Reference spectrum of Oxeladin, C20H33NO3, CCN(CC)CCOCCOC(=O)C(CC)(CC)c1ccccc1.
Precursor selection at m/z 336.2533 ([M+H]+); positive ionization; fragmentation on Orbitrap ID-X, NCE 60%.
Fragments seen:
44.0493 60 C2H6N+
72.0803 83 C4H10N+
73.0280 8 C3H5O2+
91.0538 43 C7H7+
100.1116 100 C6H14N+
101.0593 8 C5H9O2+
105.0331 5
105.0694 47 C8H9+
149.0592 4
